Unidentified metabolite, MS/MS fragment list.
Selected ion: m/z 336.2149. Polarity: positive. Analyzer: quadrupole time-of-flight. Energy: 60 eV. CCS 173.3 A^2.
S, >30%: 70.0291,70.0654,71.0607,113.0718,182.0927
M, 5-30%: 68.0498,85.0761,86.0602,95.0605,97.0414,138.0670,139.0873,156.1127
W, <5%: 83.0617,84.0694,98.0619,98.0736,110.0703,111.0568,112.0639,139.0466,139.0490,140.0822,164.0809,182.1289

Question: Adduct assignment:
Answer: [M+H]+
Question: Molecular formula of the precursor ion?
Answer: C15H26N7O2+
Question: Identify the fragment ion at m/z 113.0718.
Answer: C5H9N2O+
Question: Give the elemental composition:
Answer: C15H25N7O2
Question: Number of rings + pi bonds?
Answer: 7
Question: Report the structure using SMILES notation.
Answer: O=C(NCCn1ccnc1)N1CCN(C(=O)N2CCNCC2)CC1
